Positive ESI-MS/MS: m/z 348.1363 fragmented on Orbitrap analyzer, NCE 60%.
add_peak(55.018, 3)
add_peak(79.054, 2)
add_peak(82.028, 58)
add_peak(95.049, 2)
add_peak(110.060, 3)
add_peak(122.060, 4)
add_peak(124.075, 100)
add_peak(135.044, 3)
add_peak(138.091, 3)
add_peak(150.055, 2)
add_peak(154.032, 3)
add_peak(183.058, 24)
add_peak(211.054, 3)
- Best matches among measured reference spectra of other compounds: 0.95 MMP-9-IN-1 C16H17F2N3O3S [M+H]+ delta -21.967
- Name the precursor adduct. [M+H]+
- Molecular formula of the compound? C17H21N3O3S
- What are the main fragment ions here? 211.054 C9H11N2O2S+, 183.058 C8H11N2OS+, 138.091 C8H12NO+, 124.075 C7H10NO+, 122.060 C7H8NO+
- Structural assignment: N(C(=O)CSc1nc(=O)cc(CCC)[nH]1)c1ccc(OCC)cc1
